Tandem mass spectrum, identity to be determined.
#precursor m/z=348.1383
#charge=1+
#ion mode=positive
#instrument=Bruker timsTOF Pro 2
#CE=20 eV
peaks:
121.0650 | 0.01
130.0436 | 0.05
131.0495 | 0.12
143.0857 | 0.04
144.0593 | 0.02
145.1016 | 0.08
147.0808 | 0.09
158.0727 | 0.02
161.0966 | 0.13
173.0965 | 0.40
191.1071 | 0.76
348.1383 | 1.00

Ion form [M+H]+; neutral M computed as 348.1383 - 1.0073 = 347.1310.
71 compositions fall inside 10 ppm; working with C17H21N3O3S (+1.9 ppm; RDBE 9).
Main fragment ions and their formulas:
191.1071 C12H15O2+, loss of C5H7N3OS
173.0965 C12H13O+, loss of C5H9N3O2S
161.0966 C11H13O+, loss of C6H9N3O2S
147.0808 C10H11O+, loss of C7H11N3O2S
145.1016 C11H13+, loss of C6H9N3O3S
143.0857 C11H11+, loss of C6H11N3O3S
131.0495 C9H7O+, loss of C8H15N3O2S
130.0436 C4H8N3S+, loss of C13H14O3
Our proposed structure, C1COCCC1(C(=O)Nc1nnc(CC)s1)c1ccccc1OC, matches the formula C17H21N3O3S.
